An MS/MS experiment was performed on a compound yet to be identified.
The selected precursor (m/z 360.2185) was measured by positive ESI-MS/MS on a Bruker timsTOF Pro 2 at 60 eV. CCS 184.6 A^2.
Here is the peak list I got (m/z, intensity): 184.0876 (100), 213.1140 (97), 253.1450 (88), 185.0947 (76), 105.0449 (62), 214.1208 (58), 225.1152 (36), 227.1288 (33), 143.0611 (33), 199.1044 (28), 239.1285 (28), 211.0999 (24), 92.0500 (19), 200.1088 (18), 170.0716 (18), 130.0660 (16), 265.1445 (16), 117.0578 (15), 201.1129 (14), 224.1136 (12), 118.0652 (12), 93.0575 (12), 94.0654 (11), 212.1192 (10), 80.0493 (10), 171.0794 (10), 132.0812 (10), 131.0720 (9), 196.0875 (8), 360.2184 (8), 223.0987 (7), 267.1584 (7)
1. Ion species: [M+H]+
2. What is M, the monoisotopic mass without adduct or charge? 359.2110
3. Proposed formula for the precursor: C22H26N5+
4. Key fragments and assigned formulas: 253.1450 C15H17N4+, 227.1288 C13H15N4+, 225.1152 C13H13N4+, 214.1208 C12H14N4+, 213.1140 C12H13N4+, 185.0947 C11H11N3+, 184.0876 C11H10N3+, 105.0449 C6H5N2+
5. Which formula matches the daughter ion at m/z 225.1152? C13H13N4+
6. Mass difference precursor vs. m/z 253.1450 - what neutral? C7H9N
7. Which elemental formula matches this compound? C22H25N5
8. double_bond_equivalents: 13
9. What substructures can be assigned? aniline nitrogen, pyridine, piperidine, pyrimidine
10. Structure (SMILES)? Cc1nc(-c2cccnc2)nc(N2CCC(Cc3cccnc3)CC2)c1C
11. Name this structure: 4,5-dimethyl-2-(pyridin-3-yl)-6-{4-[(pyridin-3-yl)methyl]piperidin-1-yl}pyrimidine
